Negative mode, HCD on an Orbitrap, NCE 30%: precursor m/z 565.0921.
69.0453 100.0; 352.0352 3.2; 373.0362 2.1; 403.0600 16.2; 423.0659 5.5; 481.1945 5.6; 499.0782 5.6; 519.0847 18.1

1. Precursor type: [M+HCOO]-
2. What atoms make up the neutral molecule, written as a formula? C21H18ClF5N4O4
3. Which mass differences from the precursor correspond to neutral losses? CH2O2 (formic acid from the adduct) to 519.0847
4. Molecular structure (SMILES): CCn1c(CO)nn(-c2cc(OC(C)C(F)(F)F)c(C(=O)Nc3c(F)cccc3Cl)cc2F)c1=O
